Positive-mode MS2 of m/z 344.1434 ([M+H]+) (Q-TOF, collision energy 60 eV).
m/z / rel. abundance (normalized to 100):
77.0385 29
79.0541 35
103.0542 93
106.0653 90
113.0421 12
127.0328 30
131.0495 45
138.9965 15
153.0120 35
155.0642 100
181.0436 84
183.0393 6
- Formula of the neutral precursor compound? C18H21N3O2S
- Proposed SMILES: CC(=O)NC(CC(=O)Nc1nc2c(s1)CCCC2)c1ccccc1
